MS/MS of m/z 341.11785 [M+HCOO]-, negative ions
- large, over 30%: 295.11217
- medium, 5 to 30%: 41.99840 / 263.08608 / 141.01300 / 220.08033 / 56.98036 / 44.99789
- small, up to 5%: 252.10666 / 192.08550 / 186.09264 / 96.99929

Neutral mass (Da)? 296.1195
Possible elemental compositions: C14H20N2O3S (+0.6 ppm), C22H16O (-1.6 ppm), C8H21N6O2PS (+4.1 ppm); 17 CHNOPSFCl formulas within 5 ppm
Give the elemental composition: C14H20N2O3S
Annotated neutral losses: CH2O2 (formic acid from the adduct) to 295.11217
Write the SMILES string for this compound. COC1(C(=O)Nc2csc(C(N)=O)c2)CCCCCC1
Instrument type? Orbitrap ID-X, MSn scans merged into one pseudo-MS2
Energy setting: NCE 15/20/40/60 merged
